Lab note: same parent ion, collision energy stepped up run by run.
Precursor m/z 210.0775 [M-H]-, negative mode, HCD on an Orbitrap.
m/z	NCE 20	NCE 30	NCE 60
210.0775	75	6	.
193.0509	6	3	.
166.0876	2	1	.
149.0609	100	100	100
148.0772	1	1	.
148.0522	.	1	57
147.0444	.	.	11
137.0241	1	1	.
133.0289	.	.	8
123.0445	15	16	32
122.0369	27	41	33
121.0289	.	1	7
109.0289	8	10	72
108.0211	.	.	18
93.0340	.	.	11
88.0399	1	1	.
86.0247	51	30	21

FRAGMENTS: 149.0609 C9H9O2-; 148.0522 C9H8O2-; 147.0444 C9H7O2-; 123.0445 C7H7O2-; 122.0369 C7H6O2-; 109.0289 C6H5O2-; 108.0211 C6H4O2-; 93.0340 C6H5O-
FORMULA: C10H13NO4
NAME: methyldopa
SMILES: CC(N)(Cc1ccc(O)c(O)c1)C(=O)O
